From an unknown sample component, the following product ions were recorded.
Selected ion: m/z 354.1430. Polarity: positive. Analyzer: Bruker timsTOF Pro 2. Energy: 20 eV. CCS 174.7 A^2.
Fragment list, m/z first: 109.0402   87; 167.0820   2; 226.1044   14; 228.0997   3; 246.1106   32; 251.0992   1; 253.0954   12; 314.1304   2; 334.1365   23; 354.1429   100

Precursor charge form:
[M+H]+
Give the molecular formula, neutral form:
C17H18F3N3O2
Groups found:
amide; benzene ring; morpholine; pyrazole; trifluoromethyl
Name:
5-methyl-4-(5-methyl-1H-pyrazole-4-carbonyl)-2-[3-(trifluoromethyl)phenyl]morpholine
Annotated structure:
Cc1[nH]ncc1C(=O)N1CC(c2cccc(C(F)(F)F)c2)OCC1C
